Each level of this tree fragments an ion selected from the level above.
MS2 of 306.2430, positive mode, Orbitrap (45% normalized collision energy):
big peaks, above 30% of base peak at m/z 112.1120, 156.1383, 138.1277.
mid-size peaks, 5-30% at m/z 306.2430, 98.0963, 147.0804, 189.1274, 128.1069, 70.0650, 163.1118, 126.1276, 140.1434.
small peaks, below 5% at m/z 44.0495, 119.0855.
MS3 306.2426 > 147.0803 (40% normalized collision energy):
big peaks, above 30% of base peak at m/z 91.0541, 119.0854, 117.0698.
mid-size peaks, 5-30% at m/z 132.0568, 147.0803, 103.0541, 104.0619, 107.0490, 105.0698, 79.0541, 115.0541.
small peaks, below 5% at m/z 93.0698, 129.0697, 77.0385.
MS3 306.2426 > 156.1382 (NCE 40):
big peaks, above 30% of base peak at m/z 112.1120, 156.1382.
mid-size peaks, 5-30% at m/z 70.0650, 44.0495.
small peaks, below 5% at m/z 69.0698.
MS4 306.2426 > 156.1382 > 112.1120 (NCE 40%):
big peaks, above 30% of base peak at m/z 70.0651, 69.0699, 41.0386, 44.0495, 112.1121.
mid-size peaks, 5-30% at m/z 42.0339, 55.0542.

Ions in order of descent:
C19H32NO2+ -(C9H21NO)-> C10H11O+
C19H32NO2+ -(C10H14O)-> C9H18NO+ -(C2H4O)-> C7H14N+
ADDUCT: [M+H]+
FORMULA: C19H31NO2
SMILES: C1CN(CC(O)COc2cc(C)ccc2C(C)C)CCC1C
